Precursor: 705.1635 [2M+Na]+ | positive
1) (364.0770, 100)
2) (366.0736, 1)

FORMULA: C14H19N3O3S2
INSTRUMENT: Bruker timsTOF Pro 2
COLLISION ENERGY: 20 eV
CCS: 246.1
